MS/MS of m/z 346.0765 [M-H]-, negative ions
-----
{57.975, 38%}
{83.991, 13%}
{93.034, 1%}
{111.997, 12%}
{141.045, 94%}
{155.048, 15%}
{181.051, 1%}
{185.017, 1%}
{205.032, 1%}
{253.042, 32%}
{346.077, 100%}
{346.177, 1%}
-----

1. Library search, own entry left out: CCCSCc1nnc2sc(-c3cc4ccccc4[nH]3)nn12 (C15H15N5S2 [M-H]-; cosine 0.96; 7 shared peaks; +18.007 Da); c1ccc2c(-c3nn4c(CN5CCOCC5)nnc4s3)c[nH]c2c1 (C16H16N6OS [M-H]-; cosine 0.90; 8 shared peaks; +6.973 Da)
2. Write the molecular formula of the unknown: C18H13N5OS
3. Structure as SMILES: c1ccc(OCc2nnc3sc(-c4cc5ccccc5[nH]4)nn23)cc1
4. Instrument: Orbitrap ID-X
5. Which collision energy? NCE 20/45/60 merged
